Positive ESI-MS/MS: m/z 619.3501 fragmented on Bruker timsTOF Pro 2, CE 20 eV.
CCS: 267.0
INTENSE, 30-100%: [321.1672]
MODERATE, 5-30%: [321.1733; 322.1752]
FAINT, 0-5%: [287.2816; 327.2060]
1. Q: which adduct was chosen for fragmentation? [2M+Na]+
2. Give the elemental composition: C17H22N4O
